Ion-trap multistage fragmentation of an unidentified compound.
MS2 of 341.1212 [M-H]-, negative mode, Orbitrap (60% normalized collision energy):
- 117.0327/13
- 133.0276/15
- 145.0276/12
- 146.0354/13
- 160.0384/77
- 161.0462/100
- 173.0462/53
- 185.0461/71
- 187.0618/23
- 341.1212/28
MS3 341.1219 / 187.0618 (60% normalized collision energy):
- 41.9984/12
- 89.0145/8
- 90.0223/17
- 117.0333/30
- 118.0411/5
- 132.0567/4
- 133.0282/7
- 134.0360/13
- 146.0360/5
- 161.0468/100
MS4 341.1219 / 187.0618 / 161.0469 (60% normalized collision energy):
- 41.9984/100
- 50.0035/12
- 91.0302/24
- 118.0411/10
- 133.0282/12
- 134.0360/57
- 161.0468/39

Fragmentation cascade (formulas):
C18H15F2N4O-, minus C9H8F2 gives C9H7N4O-, minus C2H2 gives C7H5N4O-
FORMULA: C18H16F2N4O
SMILES: O=c1[nH]cnc2c(N3CCC(c4ccc(F)c(F)c4)CC3)nccc12
